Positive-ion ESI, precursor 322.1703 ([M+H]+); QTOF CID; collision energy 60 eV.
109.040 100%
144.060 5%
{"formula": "C15H23N5OS", "fragments": "144.060 C5H10N3S+, 109.040 C5H5N2O+", "smiles": "CCC(CC)n1nc(C(=O)Nc2nnc(C(C)C)s2)cc1C"}
